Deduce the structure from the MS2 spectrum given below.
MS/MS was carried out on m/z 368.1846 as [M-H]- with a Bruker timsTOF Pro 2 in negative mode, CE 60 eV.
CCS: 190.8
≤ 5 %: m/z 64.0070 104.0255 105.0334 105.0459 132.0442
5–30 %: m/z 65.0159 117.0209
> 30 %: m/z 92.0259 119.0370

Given [M-H]-, one obtains M = 368.1846 + 1.0073 = 369.1919 Da.
Of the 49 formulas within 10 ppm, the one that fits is C18H23N7O2 (+1.5 ppm, RDBE 11).
The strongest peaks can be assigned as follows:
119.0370 C5H3N4-, loss of C13H19N3O2
117.0209 C5HN4-, loss of C13H21N3O2
92.0259 C4H2N3-, loss of C14H20N4O2
Candidate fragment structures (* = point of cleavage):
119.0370 *Nc1cnc(C#N)cn1
117.0209 *Nc1cnc(C#N)cn1
92.0259 *Nc1cnc(*)cn1
Compound: COCCN1C(=O)CC(CNc2cnc(C#N)cn2)C1c1cnn(C)c1C; Formula: C18H23N7O2
Note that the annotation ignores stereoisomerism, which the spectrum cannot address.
